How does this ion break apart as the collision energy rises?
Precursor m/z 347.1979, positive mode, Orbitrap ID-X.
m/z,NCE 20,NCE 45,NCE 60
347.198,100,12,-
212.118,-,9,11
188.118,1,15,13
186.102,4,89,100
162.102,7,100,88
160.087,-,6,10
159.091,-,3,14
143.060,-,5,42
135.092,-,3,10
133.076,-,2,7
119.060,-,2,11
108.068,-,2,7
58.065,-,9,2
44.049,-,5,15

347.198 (C20H23N6+) is most intense at low collision energy but is overtaken by 186.102 (C11H12N3+) at high collision energy.
1. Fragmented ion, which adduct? [M+H]+
2. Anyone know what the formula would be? C20H22N6
3. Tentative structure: Cc1nc2ccccc2nc1N1CCN(c2ccc(C3CC3)nn2)CC1
4. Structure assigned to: 2-[4-(6-Cyclopropylpyridazin-3-yl)piperazin-1-yl]-3-methylquinoxaline
